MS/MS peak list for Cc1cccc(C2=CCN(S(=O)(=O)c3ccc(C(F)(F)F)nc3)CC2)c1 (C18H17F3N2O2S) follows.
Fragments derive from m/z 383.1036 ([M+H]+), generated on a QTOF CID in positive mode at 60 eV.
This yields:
> 30 %: m/z 128.031 [C6H4F2N+],129.070 [C10H9+],147.029
5–30 %: m/z 101.020,105.070,127.023,157.089 [C11H11N+],172.113 [C12H14N+]
Collision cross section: 179.7
